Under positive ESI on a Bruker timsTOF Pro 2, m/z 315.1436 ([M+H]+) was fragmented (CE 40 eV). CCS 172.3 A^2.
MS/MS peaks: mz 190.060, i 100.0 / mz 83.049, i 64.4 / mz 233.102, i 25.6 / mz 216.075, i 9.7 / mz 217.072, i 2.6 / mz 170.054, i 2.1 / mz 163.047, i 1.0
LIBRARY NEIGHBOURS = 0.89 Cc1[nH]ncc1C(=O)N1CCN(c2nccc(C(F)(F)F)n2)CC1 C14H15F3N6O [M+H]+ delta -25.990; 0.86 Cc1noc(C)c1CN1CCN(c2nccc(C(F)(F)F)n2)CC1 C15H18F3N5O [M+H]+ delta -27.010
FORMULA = C14H17F3N4O
PRECURSOR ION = C14H18F3N4O+
SMILES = CC1CC1C(=O)N1CCN(c2nccc(C(F)(F)F)n2)CC1
